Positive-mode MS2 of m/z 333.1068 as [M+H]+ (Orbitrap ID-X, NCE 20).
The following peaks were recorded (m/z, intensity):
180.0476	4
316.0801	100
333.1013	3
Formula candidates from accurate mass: C17H17FN2O2S (+0.1 ppm), C16H19ClF2O3 (+1.3 ppm), C12H18ClFN6S (+2.7 ppm); 39 CHNOPSFCl formulas within 5 ppm. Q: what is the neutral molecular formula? C17H17FN2O2S. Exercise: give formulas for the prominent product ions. 316.0801 C17H15FNO2S+, 180.0476 C9H10NOS+. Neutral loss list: H3N (ammonia) to 316.0801. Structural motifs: amide; benzene ring; thiophene; aryl fluoride. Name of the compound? 2-{[(4-fluorophenyl)acetyl]amino}-4,5,6,7-tetrahydro-1-benzothiophene-3-carboxamide. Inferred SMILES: NC(=O)c1c(NC(=O)Cc2ccc(F)cc2)sc2c1CCCC2.
